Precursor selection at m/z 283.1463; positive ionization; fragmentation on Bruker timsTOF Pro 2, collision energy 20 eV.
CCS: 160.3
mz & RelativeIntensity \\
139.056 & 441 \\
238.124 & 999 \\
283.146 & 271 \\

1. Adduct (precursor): [M+H]+
2. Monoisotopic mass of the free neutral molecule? 282.1380
3. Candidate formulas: C11H20F2N2O4 (-0.3 ppm), C15H23O3P (+1.9 ppm), C14H19FN2O3 (+3.7 ppm); 23 CHNOPSFCl formulas within 10 ppm
4. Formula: C14H19FN2O3
5. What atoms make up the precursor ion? C14H20FN2O3+
6. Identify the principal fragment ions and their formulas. 238.124 C13H17FNO2+, 139.056 C8H8FO+
7. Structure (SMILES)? COc1cccc(CN2CCOC(C)C2C(N)=O)c1F
